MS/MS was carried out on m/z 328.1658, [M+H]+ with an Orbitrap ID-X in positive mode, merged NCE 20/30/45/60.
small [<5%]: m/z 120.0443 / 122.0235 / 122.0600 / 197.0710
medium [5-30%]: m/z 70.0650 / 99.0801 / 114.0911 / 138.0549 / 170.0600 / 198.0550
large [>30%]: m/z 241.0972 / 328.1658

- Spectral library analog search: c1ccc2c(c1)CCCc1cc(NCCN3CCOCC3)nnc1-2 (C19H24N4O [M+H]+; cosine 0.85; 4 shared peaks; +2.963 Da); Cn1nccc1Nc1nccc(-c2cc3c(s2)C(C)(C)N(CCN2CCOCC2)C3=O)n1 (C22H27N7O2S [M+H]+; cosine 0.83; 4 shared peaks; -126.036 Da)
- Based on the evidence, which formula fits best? C18H21N3O3
- MS2 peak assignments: 241.0972 C14H13N2O2+, 114.0911 C6H12NO+, 99.0801 C6H11O+
- Can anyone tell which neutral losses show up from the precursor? C4H9NO (morpholine) to 241.0972
- Structure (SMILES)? O=C(Nc1ccccc1)c1ccc(=O)n(CCN2CCOCC2)c1
- Identify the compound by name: 1-[2-(MORPHOLIN-4-YL)ETHYL]-6-OXO-N-PHENYL-1,6-DIHYDROPYRIDINE-3-CARBOXAMIDE
